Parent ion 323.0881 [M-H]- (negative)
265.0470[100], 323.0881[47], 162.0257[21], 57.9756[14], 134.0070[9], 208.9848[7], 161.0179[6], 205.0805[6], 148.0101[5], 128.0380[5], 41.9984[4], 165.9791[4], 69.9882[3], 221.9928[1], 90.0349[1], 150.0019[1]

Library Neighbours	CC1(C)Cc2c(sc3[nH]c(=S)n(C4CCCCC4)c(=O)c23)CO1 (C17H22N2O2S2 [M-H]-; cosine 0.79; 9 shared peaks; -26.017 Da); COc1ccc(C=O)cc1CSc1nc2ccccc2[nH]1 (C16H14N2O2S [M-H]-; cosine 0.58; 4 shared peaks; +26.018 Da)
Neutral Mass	324.0966
Formula	C15H20N2O2S2
Fragments	265.0470 C12H13N2OS2-, 208.9848 C8H5N2OS2-, 41.9984 CNO-
Groups	thiophene, pyrimidine
Smiles	CC(C)Cn1c(=S)[nH]c2sc3c(c2c1=O)CC(C)(C)OC3
Name	3-isobutyl-6,6-dimethyl-2-thioxo-1,2,3,5,6,8-hexahydro-4H-pyrano[4',3':4,5]thieno[2,3-d]pyrimidin-4-one
Instrument	Orbitrap ID-X, MSn scans merged into one pseudo-MS2
Collision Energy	merged NCE 20/40/45/60
